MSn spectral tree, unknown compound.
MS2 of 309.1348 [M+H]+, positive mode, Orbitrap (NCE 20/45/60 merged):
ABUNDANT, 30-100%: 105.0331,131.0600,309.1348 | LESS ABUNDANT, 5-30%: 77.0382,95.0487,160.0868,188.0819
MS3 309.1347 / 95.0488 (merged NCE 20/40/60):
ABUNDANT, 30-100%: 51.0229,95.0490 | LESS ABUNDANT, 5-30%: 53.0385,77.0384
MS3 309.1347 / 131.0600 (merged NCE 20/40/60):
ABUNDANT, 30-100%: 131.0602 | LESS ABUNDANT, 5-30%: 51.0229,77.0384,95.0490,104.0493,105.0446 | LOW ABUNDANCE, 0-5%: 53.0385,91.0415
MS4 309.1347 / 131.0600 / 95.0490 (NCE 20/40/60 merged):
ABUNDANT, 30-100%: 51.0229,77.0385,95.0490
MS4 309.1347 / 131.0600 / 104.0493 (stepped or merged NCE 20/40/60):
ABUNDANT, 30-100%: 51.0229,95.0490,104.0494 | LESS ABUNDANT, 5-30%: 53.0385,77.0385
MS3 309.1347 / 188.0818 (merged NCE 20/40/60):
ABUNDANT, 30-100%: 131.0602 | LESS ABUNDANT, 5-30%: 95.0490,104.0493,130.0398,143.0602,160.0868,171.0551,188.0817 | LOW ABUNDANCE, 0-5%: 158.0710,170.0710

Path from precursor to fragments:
C17H17N4O2+, minus C9H10N2O2 gives C8H7N2+, minus CHN gives C7H6N+
C17H17N4O2+, minus C7H7NO gives C10H10N3O+
1. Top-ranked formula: C17H16N4O2
2. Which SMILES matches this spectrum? C(=O)(NCc1nc2ccccc2n1CC(N)=O)c1ccccc1
